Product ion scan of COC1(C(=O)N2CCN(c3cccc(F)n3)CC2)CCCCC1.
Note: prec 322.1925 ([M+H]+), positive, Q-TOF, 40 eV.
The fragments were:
77.0400 = 0.03; 79.0558 = 0.15; 81.0709 = 0.74; 96.0251 = 0.03; 109.0658 = 0.26; 113.0969 = 1.00; 139.0675 = 0.33; 165.0832 = 0.14; 166.0789 = 0.12; 180.0936 = 0.04; 182.1096 = 0.19; 208.0893 = 0.09; 262.1722 = 0.03
